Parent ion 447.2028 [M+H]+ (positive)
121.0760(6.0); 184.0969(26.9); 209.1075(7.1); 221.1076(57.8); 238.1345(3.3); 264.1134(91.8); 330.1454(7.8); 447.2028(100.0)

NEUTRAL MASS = 446.1954
CANDIDATE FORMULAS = C25H26N4O4 (+0.3 ppm), C17H31Cl2F3N6 (+3.6 ppm), C16H31N8O3PS (-5.0 ppm); 91 CHNOPSFCl formulas within 5 ppm
FORMULA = C25H26N4O4
PRECURSOR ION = C25H27N4O4+
FRAGMENTS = 330.1454 C17H20N3O4+; 264.1134 C16H14N3O+; 221.1076 C15H13N2+; 209.1075 C14H13N2+; 184.0969 C9H14NO3+
SMILES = COc1cc(NC(=O)NCC(c2cccnc2)c2c[nH]c3ccccc23)cc(OC)c1OC
NAME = 1-[2-(1H-INDOL-3-YL)-2-(PYRIDIN-3-YL)ETHYL]-3-(3,4,5-TRIMETHOXYPHENYL)UREA
INSTRUMENT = Orbitrap ID-X
COLLISION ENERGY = 20% (normalized)
